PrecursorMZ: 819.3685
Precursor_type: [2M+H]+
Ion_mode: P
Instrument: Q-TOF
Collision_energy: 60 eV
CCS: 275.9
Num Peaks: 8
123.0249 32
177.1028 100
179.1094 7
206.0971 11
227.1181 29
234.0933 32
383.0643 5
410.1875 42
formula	C23H24FN3O3
fragments	410.1875 C23H25FN3O3+; 227.1181 C14H15N2O+; 206.0971 C12H13FNO+; 177.1028 C10H13N2O+
smiles	O=C(Nc1ccc(N2CCCC2=O)cc1)C1CCN(C(=O)c2ccc(F)cc2)CC1
